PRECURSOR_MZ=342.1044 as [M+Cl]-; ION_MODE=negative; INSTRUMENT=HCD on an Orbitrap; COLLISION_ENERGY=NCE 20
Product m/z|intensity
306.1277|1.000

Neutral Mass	307.1354
Candidate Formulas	C15H21N3O2S (-1.5 ppm), C15H18F5N (-3.1 ppm), C16H22NO3P (+4.1 ppm); 15 CHNOPSFCl formulas within 5 ppm
Formula	C15H21N3O2S
Fragments	306.1277 C15H20N3O2S-
Smiles	Cc1nc(-c2c[nH]c(C(=O)NC(C)(C)C(C)(C)O)c2)cs1
